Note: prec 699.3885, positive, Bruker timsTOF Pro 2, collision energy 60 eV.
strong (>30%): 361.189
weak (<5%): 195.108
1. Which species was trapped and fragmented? [2M+Na]+
2. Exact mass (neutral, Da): 338.1994
3. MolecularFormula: C21H26N2O2
4. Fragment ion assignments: 361.189 C21H26N2NaO2+
